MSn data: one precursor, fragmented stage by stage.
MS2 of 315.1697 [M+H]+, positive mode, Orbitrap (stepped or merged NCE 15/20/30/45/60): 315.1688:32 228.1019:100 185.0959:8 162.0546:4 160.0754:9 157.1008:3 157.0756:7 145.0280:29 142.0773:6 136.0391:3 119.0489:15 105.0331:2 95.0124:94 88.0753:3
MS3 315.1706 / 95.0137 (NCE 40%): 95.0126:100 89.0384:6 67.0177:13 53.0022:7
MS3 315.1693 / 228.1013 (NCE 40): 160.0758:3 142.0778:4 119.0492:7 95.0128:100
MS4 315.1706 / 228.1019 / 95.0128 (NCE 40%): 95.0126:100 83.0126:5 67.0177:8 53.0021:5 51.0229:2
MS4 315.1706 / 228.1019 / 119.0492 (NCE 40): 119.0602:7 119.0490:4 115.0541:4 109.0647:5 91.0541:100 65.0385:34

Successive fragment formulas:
C18H23N2O3+, minus C13H20N2O gives C5H3O2+
C18H23N2O3+, minus C4H9NO gives C14H14NO2+, minus C9H11N gives C5H3O2+
Q: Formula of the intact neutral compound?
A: C18H22N2O3
Q: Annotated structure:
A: Cc1ccc(C(CNC(=O)c2ccco2)N2CCOCC2)cc1
